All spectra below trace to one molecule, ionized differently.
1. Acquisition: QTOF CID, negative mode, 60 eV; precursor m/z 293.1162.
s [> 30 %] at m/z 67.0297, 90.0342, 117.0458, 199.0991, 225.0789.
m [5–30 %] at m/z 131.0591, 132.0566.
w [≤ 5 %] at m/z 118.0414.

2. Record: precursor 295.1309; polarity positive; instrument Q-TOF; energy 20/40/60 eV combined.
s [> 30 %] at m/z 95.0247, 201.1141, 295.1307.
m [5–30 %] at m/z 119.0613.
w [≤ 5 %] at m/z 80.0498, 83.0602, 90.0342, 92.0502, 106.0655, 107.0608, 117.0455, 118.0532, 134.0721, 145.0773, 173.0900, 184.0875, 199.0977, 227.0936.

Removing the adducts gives 294.1235 from 293.1162 as [M-H]-; 294.1236 from 295.1309 as [M+H]+.
Question: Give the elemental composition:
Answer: C15H14N6O
Question: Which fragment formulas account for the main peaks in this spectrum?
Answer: from the [M+H]+ precursor, 227.0936 C12H11N4O+; 201.1141 C11H13N4+; 184.0875 C11H10N3+; 95.0247 C4H3N2O+; 92.0502 C6H6N+
Question: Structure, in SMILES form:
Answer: O=C(Nc1cccc(-c2nc(C3CC3)n[nH]2)c1)c1cn[nH]c1
Question: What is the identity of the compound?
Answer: N-[3-(3-cyclopropyl-1H-1,2,4-triazol-5-yl)phenyl]-1H-pyrazole-4-carboxamide
